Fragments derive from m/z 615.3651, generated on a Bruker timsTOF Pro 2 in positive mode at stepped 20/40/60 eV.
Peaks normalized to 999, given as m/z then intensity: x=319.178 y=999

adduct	[2M+Na]+
formula	C19H24N2O
fragments	319.178 C19H24N2NaO+
